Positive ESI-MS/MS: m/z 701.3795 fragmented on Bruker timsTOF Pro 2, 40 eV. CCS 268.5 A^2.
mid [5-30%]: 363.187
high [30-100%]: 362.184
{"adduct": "[2M+Na]+", "formula": "C20H25N3O2"}
